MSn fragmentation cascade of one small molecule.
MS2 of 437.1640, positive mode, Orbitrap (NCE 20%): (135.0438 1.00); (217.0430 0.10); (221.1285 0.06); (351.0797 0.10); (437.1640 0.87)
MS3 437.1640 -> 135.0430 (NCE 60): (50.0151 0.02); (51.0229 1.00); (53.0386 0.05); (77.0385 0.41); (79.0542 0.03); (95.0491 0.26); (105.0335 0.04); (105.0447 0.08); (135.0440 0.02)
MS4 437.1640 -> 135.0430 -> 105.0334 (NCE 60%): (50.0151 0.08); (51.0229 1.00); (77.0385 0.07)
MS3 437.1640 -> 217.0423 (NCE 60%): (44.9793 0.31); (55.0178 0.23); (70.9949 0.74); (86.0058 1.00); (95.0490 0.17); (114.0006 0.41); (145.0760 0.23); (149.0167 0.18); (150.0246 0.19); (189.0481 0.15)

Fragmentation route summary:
C23H25N4O3S+ -(C12H16N2O2)-> C11H9N2OS+
Precursor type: [M+H]+. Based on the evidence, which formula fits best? C23H24N4O3S. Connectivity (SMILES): O=C(Cc1csc(Nc2ccccc2)n1)N1CCN(Cc2ccc3c(c2)OCO3)CC1.
